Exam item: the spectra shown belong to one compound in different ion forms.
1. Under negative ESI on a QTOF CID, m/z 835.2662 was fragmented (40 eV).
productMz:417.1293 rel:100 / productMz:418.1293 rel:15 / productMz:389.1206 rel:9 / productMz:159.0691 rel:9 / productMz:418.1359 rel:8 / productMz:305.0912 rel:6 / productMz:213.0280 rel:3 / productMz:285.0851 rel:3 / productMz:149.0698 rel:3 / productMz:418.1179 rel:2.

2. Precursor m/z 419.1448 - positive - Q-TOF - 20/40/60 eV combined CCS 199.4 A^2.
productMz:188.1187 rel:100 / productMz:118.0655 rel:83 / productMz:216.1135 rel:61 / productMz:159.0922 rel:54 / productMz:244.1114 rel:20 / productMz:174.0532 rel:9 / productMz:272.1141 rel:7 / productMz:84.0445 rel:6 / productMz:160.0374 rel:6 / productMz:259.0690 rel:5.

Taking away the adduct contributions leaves 418.1367 from 835.2662 as [2M-H]-; 418.1375 from 419.1448 as [M+H]+.
1. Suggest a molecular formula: C19H17F3N6O2
2. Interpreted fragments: from the [2M-H]- precursor, 417.1293 C19H16F3N6O2-
3. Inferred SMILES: Cc1ccc(-c2nnn(C(C)C(=O)NCC(=O)Nc3ccc(F)c(F)c3F)n2)cc1
